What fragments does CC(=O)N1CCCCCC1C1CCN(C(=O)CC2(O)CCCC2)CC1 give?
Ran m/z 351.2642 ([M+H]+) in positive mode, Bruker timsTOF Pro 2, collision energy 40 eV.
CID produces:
strong (>30%): 98.096 225.197 251.176
medium (5-30%): 81.070 109.065 137.133 140.107 166.160 183.186 208.170 209.166 333.254
weak (<5%): 79.054 95.086 149.132 223.181 291.244
Ion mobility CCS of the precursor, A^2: 183.7
